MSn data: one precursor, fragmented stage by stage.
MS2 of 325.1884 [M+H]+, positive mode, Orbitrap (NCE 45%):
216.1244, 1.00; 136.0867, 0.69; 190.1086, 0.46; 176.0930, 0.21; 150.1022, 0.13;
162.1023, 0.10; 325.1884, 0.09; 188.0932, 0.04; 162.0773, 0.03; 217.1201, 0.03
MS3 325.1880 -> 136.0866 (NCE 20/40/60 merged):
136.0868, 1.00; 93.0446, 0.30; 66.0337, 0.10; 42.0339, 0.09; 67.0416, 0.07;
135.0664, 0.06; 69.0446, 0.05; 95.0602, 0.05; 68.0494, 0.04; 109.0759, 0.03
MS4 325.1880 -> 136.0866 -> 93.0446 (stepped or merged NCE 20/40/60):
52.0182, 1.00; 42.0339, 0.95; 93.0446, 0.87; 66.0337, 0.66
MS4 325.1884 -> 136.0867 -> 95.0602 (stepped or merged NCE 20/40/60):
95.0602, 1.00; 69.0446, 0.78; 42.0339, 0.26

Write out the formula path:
C16H21N8+ -(C9H11N5)-> C7H10N3+ -(C2H5N)-> C5H5N2+
C16H21N8+ -(C9H11N5)-> C7H10N3+ -(C2H3N)-> C5H7N2+
{"formula": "C16H20N8", "smiles": "CCn1cnc2c(N3CCN(c4ccnc(C)n4)CC3)ncnc21", "name": "9-ethyl-6-[4-(2-methylpyrimidin-4-yl)piperazin-1-yl]-9H-purine"}
